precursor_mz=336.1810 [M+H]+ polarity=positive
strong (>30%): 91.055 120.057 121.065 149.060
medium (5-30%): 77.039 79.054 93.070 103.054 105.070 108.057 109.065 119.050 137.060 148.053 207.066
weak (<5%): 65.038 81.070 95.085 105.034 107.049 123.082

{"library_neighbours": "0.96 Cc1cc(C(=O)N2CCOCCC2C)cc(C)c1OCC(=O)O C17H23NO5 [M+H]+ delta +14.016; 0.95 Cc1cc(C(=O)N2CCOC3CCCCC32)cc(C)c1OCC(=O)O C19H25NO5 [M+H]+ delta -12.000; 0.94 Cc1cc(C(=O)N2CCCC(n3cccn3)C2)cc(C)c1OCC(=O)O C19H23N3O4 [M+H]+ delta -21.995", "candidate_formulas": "C11H25N7O3S (-0.7 ppm), C18H25NO5 (+1.3 ppm), C14H21N7O3 (+9.4 ppm); 28 CHNOPSFCl formulas within 10 ppm", "formula": "C18H25NO5", "fragments": "149.060 C9H9O2+, 121.065 C8H9O+, 91.055 C7H7+", "groups": "carboxylic acid; amide; methoxy; benzene ring", "smiles": "COC1CCCCC1NC(=O)c1cc(C)c(OCC(=O)O)c(C)c1", "name": "2-(4-{[(1S,2S)-2-methoxycyclohexyl]carbamoyl}-2,6-dimethylphenoxy)acetic acid", "instrument": "Bruker timsTOF Pro 2", "collision_energy": "60 eV", "ccs": "185.8"}
